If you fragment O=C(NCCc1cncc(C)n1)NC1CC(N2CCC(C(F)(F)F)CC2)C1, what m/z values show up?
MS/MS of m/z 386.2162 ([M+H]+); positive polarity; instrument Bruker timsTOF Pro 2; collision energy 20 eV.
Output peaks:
121.0768=2
138.1034=16
164.0826=20 <C8H10N3O+>
206.1159=7 <C10H15F3N+>
223.1423=5 <C10H18F3N2+>
233.1408=5 <C12H17N4O+>
249.1217=64 <C11H16F3N2O+>
386.2171=100 <C18H27F3N5O+>
Collision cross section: 189.6
